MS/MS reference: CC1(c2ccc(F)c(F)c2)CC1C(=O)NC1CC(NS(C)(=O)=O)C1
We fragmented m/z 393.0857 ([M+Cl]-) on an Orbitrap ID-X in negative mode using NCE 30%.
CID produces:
>30%: m/z 146.027 [C5H8NO2S-] 210.073 357.108 [C16H19F2N2O3S-]
5-30%: m/z 167.067 93.996 [CH4NO2S-] 41.998 [CNO-]
